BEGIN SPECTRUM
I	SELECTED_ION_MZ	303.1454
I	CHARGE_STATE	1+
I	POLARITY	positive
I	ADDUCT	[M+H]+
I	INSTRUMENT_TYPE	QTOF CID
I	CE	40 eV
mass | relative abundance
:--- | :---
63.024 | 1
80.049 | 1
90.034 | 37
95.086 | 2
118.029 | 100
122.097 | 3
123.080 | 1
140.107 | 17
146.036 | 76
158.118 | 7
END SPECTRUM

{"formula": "C15H18N4O3", "smiles": "O=C(O)CCC1CCCCN1C(=O)c1ccc2[nH]nnc2c1"}
